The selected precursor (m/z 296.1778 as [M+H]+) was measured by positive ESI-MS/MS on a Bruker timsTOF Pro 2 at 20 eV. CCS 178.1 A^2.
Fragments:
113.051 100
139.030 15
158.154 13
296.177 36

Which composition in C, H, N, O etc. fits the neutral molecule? C15H22FN3O2. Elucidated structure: C1(C(C)(C)C)OCCC1CNC(=O)Nc1ccncc1F.
